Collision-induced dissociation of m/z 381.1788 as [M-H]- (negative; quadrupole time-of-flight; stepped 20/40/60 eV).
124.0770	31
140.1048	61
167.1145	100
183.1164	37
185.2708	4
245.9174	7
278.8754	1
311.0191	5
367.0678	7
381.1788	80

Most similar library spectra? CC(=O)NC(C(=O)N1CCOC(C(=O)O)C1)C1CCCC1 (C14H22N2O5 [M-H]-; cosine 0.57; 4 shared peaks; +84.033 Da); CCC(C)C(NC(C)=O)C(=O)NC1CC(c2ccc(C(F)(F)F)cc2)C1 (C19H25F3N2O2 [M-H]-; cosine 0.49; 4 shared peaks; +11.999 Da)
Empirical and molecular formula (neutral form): C20H25F3N2O2
Label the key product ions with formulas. 124.0770 C7H10NO-
Enter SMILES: CC(=O)NC(CC1CCC1)C(=O)NC1CC(c2ccc(C(F)(F)F)cc2)C1
What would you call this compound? (2R)-3-cyclobutyl-2-acetamido-N-[(1r,3r)-3-[4-(trifluoromethyl)phenyl]cyclobutyl]propanamide
